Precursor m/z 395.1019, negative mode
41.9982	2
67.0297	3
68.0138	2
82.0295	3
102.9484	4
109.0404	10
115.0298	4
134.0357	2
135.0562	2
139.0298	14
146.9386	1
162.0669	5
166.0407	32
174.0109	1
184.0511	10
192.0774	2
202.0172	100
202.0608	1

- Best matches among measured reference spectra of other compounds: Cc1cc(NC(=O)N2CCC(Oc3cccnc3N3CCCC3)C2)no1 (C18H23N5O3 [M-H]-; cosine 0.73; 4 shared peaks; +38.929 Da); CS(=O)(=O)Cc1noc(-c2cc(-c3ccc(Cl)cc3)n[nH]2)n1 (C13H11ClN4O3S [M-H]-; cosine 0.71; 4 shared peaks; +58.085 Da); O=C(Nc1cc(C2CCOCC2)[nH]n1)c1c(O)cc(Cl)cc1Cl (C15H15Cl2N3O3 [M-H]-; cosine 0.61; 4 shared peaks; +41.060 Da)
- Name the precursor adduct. [M-H]-
- Possible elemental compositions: C18H25N2O2PS2 (-0.8 ppm), C13H24ClF3N2O4S (-1.4 ppm), C19H17ClN6O2 (-2.5 ppm); 94 CHNOPSFCl formulas within 5 ppm
- What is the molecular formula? C19H17ClN6O2
- Precursor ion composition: C19H16ClN6O2-
- Enter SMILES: CC(=O)c1cc(C(=O)NC(C)Cn2ccc(-c3ccc(C#N)c(Cl)c3)n2)[nH]n1
- Which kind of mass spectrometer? Orbitrap ID-X
- CE: NCE 60%
